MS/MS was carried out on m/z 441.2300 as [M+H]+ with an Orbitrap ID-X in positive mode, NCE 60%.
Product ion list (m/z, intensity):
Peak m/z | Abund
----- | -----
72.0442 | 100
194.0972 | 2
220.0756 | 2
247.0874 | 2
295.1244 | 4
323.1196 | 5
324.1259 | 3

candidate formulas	C17H35ClFN6O2P (-1.0 ppm), C27H28N4O2 (+3.4 ppm), C19H29F5N4O2 (+3.8 ppm), C17H26F2N10O2 (+4.3 ppm), C13H31F3N6O7 (+4.8 ppm); 62 CHNOPSFCl formulas within 5 ppm
formula	C27H28N4O2
precursor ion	C27H29N4O2+
fragments	323.1196 C22H15N2O+; 295.1244 C21H15N2+; 72.0442 C3H6NO+
smiles	CN(C)Cc1cccc(N=C(c2ccccc2)c2c(O)[nH]c3cc(C(=O)N(C)C)ccc23)c1
